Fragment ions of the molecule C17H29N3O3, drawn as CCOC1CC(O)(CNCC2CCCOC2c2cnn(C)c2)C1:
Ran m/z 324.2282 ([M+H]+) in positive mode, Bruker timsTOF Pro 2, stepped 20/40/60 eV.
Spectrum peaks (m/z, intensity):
Mid (5-30%):
95.0612 [C5H7N2+] 96.0813 [C6H10N+] 106.0681 112.0776 [C6H10NO+] 129.1008 140.1079 [C8H14NO+] 156.0835 161.1087 [C10H13N2+] 183.0657 324.2266
High (above 30% of base peak):
135.0922 [C8H11N2+] 158.1166 [C8H16NO2+] 167.1179 [C9H15N2O+] 170.0974 179.1190 [C10H15N2O+] 198.0915
CCS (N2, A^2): 178.6
